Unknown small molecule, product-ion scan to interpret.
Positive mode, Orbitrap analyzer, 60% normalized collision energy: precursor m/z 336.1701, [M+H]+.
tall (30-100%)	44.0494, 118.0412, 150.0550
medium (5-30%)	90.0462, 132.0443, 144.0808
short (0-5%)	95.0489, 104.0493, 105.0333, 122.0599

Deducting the [M+H]+ adduct from the precursor gives 336.1701 - 1.0073 = 335.1628 Da.
Candidate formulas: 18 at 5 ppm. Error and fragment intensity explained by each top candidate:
C20H21N3O2 -1.7 ppm, 100%
C11H23FN7O2P -2.0 ppm, 91%
C13H18FN9O +3.0 ppm, 87%
The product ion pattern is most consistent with C20H21N3O2 (mass error -1.7 ppm, RDBE 12).
With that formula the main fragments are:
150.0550 C8H8NO2+, loss of C12H14N2
144.0808 C10H10N+, loss of C10H12N2O2
132.0443 C8H6NO+, loss of C12H16N2O
118.0412 C8H6O+, loss of C12H16N3O
44.0494 C2H6N+, loss of C18H16N2O2
Chemical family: Indoles and derivatives / N-alkylindoles
Verdict: Tubastatin A, formula C20H21N3O2, SMILES CN1CCc2c(c3ccccc3n2Cc2ccc(C(=O)NO)cc2)C1.
